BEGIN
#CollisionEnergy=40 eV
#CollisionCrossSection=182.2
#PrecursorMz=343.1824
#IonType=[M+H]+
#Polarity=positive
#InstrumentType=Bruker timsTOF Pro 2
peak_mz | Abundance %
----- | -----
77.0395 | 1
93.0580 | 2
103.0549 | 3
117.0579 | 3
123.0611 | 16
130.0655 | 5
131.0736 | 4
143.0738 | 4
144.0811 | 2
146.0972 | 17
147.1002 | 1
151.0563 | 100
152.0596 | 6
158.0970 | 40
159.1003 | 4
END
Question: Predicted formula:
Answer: C20H23FN2O2
Question: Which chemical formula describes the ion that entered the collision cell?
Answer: C20H24FN2O2+
Question: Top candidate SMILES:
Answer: Cc1cc(C(=O)N2CCC(O)(Cc3ccccn3)CC2)cc(C)c1F
